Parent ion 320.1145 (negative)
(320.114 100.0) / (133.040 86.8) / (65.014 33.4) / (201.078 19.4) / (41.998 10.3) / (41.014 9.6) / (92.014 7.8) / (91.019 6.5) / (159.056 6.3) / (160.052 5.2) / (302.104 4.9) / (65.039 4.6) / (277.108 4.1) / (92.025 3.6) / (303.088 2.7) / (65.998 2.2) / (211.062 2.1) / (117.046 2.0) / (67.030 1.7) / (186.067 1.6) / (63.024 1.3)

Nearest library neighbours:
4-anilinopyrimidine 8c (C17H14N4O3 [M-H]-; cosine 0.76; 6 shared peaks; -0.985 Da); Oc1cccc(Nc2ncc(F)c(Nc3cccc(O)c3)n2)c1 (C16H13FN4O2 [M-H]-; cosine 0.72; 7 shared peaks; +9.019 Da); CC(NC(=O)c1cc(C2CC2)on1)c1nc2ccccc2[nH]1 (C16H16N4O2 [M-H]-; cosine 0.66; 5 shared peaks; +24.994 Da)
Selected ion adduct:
[M-H]-
Formulas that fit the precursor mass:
C9H19N7O4S (-0.5 ppm), C17H15N5O2 (-2.5 ppm), C12H23F4NS2 (+3.0 ppm), C11H20ClF4N3O (-4.1 ppm); 21 CHNOPSFCl formulas within 5 ppm
Elemental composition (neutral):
C17H15N5O2
Assign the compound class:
Benzoic acids and derivatives
Output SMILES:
NC(=O)c1ccccc1Nc1ccnc(Nc2cccc(O)c2)n1
Instrument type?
Orbitrap ID-X, MSn scans merged into one pseudo-MS2
CE:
NCE 20/40/45/60 merged
